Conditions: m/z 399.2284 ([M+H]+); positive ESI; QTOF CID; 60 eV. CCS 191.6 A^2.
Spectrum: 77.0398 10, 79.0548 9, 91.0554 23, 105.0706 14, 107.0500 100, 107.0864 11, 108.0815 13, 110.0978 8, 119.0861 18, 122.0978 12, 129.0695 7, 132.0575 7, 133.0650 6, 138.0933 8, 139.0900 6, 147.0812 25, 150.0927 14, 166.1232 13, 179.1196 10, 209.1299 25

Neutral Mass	398.2206
Candidate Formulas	C23H30N2O4 (+1.4 ppm), C17H31N6O3P (+4.0 ppm), C24H31FN2S (+4.8 ppm), C13H29ClF2N10 (-5.5 ppm), C19H34N4OS2 (+9.3 ppm); 68 CHNOPSFCl formulas within 10 ppm
Formula	C23H30N2O4
Groups	amide; phenol; benzene ring; piperidine; pyrrolidine
Smiles	c1(CC2(C(=O)N3CCC4(CC3)CN(C(C)=O)C3COCC34)CC2)ccc(O)cc1
